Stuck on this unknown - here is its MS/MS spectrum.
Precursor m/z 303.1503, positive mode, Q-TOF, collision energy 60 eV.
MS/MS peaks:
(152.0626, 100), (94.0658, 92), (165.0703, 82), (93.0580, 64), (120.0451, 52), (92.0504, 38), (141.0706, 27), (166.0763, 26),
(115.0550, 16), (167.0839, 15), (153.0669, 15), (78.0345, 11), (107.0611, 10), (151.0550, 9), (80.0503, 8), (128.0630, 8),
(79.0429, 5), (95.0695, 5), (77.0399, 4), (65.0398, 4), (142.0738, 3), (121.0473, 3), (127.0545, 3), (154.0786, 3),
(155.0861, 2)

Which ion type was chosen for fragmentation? [M+H]+. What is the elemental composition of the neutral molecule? C20H18N2O. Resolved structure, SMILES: n1ccc(CC(=O)NC2CC2c2cccc3ccccc23)cc1.
